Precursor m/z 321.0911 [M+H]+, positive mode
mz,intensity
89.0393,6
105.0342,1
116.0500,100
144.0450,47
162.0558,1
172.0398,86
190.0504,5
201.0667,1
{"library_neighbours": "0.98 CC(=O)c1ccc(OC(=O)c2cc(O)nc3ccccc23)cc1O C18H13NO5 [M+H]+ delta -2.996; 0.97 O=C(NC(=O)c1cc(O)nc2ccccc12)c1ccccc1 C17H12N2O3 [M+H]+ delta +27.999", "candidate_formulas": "C15H14ClFN4O (-0.6 ppm), C15H16N2O4S (+2.3 ppm), C13H18FO6P (+4.1 ppm), C14H19F2O2PS (+8.4 ppm); 81 CHNOPSFCl formulas within 10 ppm", "formula": "C15H16N2O4S", "precursor_ion": "C15H17N2O4S+", "fragments": "172.0398 C10H6NO2+; 144.0450 C9H6NO+; 116.0500 C8H6N+", "smiles": "CS(=O)(=O)C1CCN(C(=O)c2coc(-c3ccccc3)n2)C1", "instrument": "Bruker timsTOF Pro 2", "collision_energy": "40 eV", "ccs": "170.2"}
